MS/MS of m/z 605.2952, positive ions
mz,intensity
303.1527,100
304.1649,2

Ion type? [2M+H]+
Mass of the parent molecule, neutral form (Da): 302.1453
What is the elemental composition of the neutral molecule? C17H22N2OS
Instrument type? Bruker timsTOF Pro 2
Which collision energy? 20 eV
CCS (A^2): 249.1
